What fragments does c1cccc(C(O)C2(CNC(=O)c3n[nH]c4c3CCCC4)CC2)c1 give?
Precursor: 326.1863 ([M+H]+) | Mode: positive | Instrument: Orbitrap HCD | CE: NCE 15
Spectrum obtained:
|mass/charge|int|Ion|
|:-:|:-:|:-:|
|308.176|100|C19H22N3O+|
|291.149|3|C19H19N2O+|
|204.113|18|C11H14N3O+|
|178.098|14|C9H12N3O+|
|167.081|70||
|166.098|18|C8H12N3O+|
|160.112|7|C11H14N+|
|149.071|9|C8H9N2O+|
|143.086|20|C11H11+|
